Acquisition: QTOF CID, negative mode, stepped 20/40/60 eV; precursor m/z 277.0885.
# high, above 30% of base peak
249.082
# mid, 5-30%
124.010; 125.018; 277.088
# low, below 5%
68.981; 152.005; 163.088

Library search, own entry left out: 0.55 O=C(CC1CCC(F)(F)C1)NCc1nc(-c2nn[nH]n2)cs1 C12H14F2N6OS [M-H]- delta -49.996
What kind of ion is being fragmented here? [M-H]-
Formula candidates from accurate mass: C13H17F3OS (+2.0 ppm), C11H14N6OS (+2.9 ppm), C9H17F3O6 (-7.0 ppm); 30 CHNOPSFCl formulas within 10 ppm
Which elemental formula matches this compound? C11H14N6OS
PRECURSOR_FORMULA: C11H13N6OS-
Write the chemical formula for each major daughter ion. 125.018 C5H5N2S-, 124.010 C5H4N2S-
Which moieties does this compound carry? amide; thiazole
Structure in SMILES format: O=C(NCc1nc(-c2nn[nH]n2)cs1)C(C)C1CC1
